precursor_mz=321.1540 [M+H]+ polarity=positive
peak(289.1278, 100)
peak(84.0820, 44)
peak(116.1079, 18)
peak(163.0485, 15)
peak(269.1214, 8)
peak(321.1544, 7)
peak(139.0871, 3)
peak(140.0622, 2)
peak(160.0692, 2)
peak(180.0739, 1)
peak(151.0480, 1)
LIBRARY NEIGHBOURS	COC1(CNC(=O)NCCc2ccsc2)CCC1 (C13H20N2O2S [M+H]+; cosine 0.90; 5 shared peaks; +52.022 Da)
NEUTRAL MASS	320.1460
FORMULA	C13H19F3N4O2
PRECURSOR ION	C13H20F3N4O2+
NEUTRAL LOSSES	CH4O (methanol) to 289.1278
RDBE	5
SMILES	COC1(CNC(=O)NCc2cn(C)nc2C(F)(F)F)CCC1
INSTRUMENT	Bruker timsTOF Pro 2
COLLISION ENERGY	20 eV
CCS	168.2
